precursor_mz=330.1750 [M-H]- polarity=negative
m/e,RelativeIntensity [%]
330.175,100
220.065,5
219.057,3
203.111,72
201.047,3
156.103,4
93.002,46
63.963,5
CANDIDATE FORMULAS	C16H29NO4S (+1.7 ppm), C13H27F2NO6 (+4.9 ppm), C12H22F5N5 (+8.3 ppm), C12H25N7O2S (+9.8 ppm); 24 CHNOPSFCl formulas within 10 ppm
FORMULA	C16H29NO4S
FRAGMENTS	220.065 C8H14NO4S-, 203.111 C10H19O2S-, 156.103 C8H14NO2-, 93.002 C2H5O2S-, 63.963 O2S-
SMILES	CC(C(=O)NCC1CCCO1)S(=O)(=O)C1CCC(C)(C)CC1
NAME	2-[(4,4-dimethylcyclohexyl)sulfonyl]-N-[(oxolan-2-yl)methyl]propanamide
INSTRUMENT	Bruker timsTOF Pro 2
COLLISION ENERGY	stepped 20/40/60 eV
CCS	182.3
